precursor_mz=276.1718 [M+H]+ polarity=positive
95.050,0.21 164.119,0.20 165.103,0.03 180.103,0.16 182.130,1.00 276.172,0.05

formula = C15H21N3O2
fragments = 182.130 C9H16N3O+, 180.103 C10H14NO2+, 164.119 C9H14N3+, 95.050 C6H7O+
groups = amide; pyrazole
smiles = Cc1c(C2OCCC2NC(=O)C=C2CCC2)cnn1C
instrument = Bruker timsTOF Pro 2
collision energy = 20 eV
